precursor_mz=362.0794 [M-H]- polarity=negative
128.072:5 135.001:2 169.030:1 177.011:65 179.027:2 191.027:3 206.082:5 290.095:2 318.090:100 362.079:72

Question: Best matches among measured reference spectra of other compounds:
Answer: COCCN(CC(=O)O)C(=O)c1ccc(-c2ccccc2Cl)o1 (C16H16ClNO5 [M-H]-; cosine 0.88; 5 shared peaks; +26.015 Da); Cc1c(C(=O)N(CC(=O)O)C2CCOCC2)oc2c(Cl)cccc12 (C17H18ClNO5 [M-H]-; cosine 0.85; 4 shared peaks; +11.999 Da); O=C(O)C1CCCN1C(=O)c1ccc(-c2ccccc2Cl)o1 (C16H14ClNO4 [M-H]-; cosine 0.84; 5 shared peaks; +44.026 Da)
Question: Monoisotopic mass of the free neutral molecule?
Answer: 363.0874
Question: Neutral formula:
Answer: C18H18ClNO5
Question: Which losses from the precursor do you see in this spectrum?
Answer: CO2 (carbon dioxide) to 318.090
Question: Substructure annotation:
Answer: carboxylic acid, amide, benzene ring, furan, aryl chloride
Question: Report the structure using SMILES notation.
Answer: O=C(O)CN(C(=O)c1ccc(-c2ccccc2Cl)o1)C1CCOCC1
Question: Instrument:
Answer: Bruker timsTOF Pro 2
Question: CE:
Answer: 20/40/60 eV combined
Question: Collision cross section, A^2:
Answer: 196.6
